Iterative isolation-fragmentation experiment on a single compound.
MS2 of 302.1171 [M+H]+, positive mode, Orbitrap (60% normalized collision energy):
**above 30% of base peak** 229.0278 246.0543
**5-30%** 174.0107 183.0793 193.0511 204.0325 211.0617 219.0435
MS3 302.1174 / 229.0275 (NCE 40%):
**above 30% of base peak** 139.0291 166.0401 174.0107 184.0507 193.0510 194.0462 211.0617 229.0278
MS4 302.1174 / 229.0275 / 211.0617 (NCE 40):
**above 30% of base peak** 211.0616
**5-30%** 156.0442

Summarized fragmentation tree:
C15H17ClN5+, minus C4H11N gives C11H6ClN4+
1. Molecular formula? C15H16ClN5
2. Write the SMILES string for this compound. c12ncnc(N)c1c(-c1ccc(Cl)cc1)nn2C(C)(C)C
3. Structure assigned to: PP-2
